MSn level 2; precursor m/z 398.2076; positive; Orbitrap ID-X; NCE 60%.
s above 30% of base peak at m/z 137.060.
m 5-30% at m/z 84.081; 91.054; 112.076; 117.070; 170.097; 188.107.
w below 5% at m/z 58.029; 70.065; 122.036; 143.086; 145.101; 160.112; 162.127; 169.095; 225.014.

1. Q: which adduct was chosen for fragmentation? [M+H]+
2. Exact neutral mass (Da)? 397.2002
3. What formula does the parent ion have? C22H28N3O4+
4. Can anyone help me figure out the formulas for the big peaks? 188.107 C12H14NO+; 170.097 C12H12N+; 160.112 C11H14N+; 137.060 C8H9O2+; 117.070 C9H9+; 112.076 C6H10NO+; 91.054 C7H7+; 84.081 C5H10N+
5. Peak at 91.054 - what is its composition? C7H7+
6. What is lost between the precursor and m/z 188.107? C10H14N2O3
7. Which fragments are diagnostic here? 91.054 = benzyl/tropylium, 70.065 = pyrrolinium (proline/pyrrolidine immonium)
8. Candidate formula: C22H27N3O4
9. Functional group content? amide, methoxy, urea, benzene ring, pyrrolidine
10. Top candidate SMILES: COc1cc(CNC(=O)N2CCCC2Cc2ccccc2)ccc1OCC(N)=O
